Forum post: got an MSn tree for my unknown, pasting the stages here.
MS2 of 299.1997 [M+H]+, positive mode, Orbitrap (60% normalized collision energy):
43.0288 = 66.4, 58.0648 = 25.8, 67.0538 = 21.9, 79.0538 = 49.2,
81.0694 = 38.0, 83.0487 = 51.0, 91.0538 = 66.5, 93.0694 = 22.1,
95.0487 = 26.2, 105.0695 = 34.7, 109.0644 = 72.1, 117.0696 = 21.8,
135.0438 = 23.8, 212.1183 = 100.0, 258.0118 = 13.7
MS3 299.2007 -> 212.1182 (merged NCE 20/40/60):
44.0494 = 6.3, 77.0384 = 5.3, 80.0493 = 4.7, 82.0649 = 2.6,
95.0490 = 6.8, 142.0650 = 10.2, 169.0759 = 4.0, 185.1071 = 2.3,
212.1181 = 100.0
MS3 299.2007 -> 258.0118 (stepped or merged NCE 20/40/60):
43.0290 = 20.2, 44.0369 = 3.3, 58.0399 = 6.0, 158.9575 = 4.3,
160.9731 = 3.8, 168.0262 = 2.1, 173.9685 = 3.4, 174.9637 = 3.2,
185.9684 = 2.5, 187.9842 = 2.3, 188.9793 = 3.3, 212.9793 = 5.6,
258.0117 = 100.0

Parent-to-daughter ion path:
C20H27O2+ -(C5H11O)-> C15H16O+
Q: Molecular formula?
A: C20H26O2
Q: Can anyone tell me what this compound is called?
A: norethindrone
Q: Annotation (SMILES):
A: C1CC2C3CCC(=O)C=C3CCC2C2CCC(O)(C#C)C12C
